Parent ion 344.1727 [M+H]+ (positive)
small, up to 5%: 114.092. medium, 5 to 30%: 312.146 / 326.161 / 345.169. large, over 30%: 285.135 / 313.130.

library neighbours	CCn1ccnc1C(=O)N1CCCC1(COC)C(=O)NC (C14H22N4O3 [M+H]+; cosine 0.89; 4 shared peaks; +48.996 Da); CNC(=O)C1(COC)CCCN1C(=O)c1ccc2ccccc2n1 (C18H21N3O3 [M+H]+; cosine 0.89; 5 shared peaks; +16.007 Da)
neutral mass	343.1644
formula	C17H21N5O3
precursor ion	C17H22N5O3+
neutral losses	H2O (water) to 326.161; CH5N (methylamine) to 313.130; CH4O (methanol) to 312.146
name	2-(methoxymethyl)-N-methyl-1-[4-(1H-pyrazol-1-yl)pyridine-2-carbonyl]pyrrolidine-2-carboxamide
smiles	CNC(=O)C1(COC)CCCN1C(=O)c1cc(-n2cccn2)ccn1
instrument	Bruker timsTOF Pro 2
collision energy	20 eV
ccs	260.3
